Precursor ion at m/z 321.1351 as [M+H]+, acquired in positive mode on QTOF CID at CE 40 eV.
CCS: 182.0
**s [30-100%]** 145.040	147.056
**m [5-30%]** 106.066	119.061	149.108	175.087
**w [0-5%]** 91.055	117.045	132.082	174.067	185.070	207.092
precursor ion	C18H17N4O2+
formula	C18H16N4O2
rdbe	13
groups	amide, lactam, benzene ring, pyridine, piperazine
smiles	n1cccc2c(C(=O)N3CCNC(=O)C3c3ccccc3)c[nH]c12
